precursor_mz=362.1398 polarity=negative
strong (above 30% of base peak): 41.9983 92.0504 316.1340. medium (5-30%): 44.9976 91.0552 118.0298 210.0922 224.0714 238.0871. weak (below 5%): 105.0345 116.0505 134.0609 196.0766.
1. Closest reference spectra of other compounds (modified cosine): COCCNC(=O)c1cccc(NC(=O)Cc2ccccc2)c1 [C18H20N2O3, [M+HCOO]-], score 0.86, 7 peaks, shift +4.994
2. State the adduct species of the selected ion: [M+HCOO]-
3. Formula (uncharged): C21H19NO2
4. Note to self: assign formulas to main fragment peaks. 316.1340 C21H18NO2-; 238.0871 C15H12NO2-; 224.0714 C14H10NO2-; 210.0922 C14H12NO-; 118.0298 C7H4NO-; 92.0504 C6H6N-; 91.0552 C7H7-; 41.9983 CNO-
5. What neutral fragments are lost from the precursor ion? CH2O2 (formic acid from the adduct) to 316.1340
6. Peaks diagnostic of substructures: 41.9983 = cyanate
7. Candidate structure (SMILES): Cc1ccc(C(=O)Nc2cccc(C(O)c3ccccc3)c2)cc1
8. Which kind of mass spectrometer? Orbitrap ID-X, MSn scans merged into one pseudo-MS2
9. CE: NCE 15/20/40/60 merged
